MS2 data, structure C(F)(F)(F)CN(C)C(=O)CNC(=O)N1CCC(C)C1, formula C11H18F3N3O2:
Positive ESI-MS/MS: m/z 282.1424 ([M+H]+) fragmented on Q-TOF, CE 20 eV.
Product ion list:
282.142 : 26 [C11H19F3N3O2+]
197.054 : 33 [C6H8F3N2O2+]
169.098 : 1000 [C8H13N2O2+]
141.103 : 353 [C7H13N2O+]
112.076 : 562 [C6H10NO+]
Ion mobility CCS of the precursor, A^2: 159.8
